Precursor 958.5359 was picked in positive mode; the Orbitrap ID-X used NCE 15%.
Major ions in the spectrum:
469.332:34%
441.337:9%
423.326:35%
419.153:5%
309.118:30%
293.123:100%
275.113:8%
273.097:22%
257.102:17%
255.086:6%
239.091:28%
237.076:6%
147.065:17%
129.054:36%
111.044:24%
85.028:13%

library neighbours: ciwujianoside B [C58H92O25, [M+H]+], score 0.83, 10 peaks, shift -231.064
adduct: [M+NH4]+
neutral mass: 940.5032
formula: C48H76O18
fragments: 423.326 C29H43O2+; 293.123 C12H21O8+; 129.054 C6H9O3+
rdbe: 11
smiles: CC1CCC2(C(=O)O)CCC3(C(=O)O)C(=CCC4C5(C)CCC(OC6OC(CO)C(O)C(OC7OC(C)C(OC8OC(C)C(O)C(O)C8O)C(O)C7O)C6O)C(C)(C)C5CCC43C)C2C1C
